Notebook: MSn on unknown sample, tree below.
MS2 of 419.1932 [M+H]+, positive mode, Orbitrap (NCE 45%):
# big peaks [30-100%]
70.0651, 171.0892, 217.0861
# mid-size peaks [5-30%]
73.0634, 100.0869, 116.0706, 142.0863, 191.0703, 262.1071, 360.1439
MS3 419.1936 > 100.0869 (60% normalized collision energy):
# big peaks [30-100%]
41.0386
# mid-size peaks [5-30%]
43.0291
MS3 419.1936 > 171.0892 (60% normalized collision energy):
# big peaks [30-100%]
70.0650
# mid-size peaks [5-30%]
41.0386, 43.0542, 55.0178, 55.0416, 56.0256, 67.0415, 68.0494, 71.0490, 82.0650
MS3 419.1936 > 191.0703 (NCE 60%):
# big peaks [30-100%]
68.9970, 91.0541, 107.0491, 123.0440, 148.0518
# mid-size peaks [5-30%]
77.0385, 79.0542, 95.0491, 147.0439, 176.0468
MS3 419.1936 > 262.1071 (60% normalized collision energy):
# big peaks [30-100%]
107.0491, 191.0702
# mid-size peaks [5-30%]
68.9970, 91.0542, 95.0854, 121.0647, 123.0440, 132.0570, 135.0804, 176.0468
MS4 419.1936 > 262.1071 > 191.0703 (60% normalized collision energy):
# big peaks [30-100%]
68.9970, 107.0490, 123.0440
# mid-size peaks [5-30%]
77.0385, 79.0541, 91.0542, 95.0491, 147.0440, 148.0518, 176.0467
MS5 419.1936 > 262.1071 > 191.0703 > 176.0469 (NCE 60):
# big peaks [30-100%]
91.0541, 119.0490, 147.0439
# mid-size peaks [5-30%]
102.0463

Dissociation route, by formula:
C20H27N4O6+ -(C16H17NO6)-> C4H10N3+
C20H27N4O6+ -(C12H14N3O3)-> C8H13NO3+
C20H27N4O6+ -(C9H16N4O3)-> C11H11O3+
C20H27N4O6+ -(C6H11N3O2)-> C14H16NO4+ -(C3H5NO)-> C11H11O3+ -(CH3)-> C10H8O3+
Q: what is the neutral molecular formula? C20H26N4O6. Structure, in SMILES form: CCc1cc(=O)oc2cc(OC(C)C(=O)NC(CCCN=C(N)N)C(=O)O)ccc12. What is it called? EiM08-08824.
